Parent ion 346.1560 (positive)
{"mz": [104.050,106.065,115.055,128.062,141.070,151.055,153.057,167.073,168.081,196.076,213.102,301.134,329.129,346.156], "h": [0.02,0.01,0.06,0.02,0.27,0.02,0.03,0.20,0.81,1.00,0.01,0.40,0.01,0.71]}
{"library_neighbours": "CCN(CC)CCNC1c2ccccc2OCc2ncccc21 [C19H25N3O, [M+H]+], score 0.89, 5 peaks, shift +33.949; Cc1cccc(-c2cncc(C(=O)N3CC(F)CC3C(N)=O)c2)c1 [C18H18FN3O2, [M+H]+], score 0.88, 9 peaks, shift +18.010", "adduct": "[M+H]+", "neutral_mass": "345.1477", "formula": "C21H19N3O2", "smiles": "c1cc(-c2ccccc2)nc(C)c1C(=O)NC(C(N)=O)c1ccccc1", "name": "2-[(2-methyl-6-phenylpyridin-3-yl)formamido]-2-phenylacetamide", "instrument": "Bruker timsTOF Pro 2", "collision_energy": "20/40/60 eV combined", "ccs": "191.7"}
